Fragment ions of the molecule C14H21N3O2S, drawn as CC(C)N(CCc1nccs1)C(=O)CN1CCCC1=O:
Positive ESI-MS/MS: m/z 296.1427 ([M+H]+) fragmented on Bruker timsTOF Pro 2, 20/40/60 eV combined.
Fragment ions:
S [over 30%]: m/z 98.0605 [C5H8NO+] 112.0220 [C5H6NS+] 126.0554 [C6H8NO2+]
M [5 to 30%]: m/z 70.0658 [C4H8N+] 100.0221 [C4H6NS+] 171.0954 [C8H15N2S+] 185.1287 [C9H17N2O2+] 296.1430 [C14H22N3O2S+]
W [up to 5%]: m/z 69.0341 [C4H5O+]
